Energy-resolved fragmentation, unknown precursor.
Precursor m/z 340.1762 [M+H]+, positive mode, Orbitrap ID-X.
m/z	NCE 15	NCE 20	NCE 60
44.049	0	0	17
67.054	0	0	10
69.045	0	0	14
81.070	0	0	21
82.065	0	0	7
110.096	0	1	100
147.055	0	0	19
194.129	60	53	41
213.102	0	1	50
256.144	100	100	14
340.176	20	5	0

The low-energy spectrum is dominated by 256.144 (C15H18N3O+), the high-energy spectrum by 110.096 (C7H12N+).
Formula: C18H21N5O2
Smiles: Cc1noc(CN2CCC(Cn3cnc4ccccc4c3=O)CC2)n1
